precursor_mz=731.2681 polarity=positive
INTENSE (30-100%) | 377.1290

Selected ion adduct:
[2M+Na]+
Calculate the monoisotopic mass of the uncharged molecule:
354.1391
MolecularFormula:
C17H20F2N2O4
Instrument:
Bruker timsTOF Pro 2
Which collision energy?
20 eV
CCS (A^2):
258.1
